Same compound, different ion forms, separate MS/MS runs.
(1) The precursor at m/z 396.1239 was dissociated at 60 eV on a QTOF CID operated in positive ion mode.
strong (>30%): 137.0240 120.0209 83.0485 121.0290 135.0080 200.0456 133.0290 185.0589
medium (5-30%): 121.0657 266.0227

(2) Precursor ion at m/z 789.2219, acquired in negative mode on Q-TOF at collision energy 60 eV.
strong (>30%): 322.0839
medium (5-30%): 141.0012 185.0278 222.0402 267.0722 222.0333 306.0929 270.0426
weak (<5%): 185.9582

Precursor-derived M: 395.1166 from 396.1239 as [M+H]+; 395.1146 from 789.2219 as [2M-H]-.
Q: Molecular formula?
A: C17H21N3O6S
Q: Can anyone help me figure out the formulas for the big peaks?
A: from the [M+H]+ precursor, 137.0240 C7H5O3+; 135.0080 C7H3O3+; 133.0290 C8H5O2+; 121.0290 C7H5O2+; 83.0485 C5H7O+
Q: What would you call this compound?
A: 2-ethoxy-5-{[1-(oxan-4-yl)-1H-pyrazol-3-yl]sulfamoyl}benzoic acid
Q: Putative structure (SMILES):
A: CCOc1ccc(S(=O)(=O)Nc2ccn(C3CCOCC3)n2)cc1C(=O)O
